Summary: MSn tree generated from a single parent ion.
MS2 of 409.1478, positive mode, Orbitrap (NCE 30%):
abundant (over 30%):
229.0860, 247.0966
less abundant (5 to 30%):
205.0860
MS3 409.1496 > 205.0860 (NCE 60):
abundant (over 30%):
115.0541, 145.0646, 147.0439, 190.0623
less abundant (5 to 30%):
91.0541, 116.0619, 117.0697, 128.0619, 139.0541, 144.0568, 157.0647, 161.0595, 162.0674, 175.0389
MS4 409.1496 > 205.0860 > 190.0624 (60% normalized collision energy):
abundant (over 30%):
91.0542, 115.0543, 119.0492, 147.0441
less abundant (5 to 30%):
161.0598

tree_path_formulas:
C20H25O9+ -(C8H12O6)-> C12H13O3+ -(CH3)-> C11H10O3+
Ionization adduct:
[M+H]+
Neutral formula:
C20H24O9
Compound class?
Organic oxygen compounds / Organooxygen compounds
How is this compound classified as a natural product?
Polyketides > Naphthalenes
Name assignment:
Tinnevellin glucoside
Translate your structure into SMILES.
COc1cc(OC2OC(CO)C(O)C(O)C2O)cc2cc(C)c(C(C)=O)c(O)c12
Which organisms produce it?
Senna alexandrina
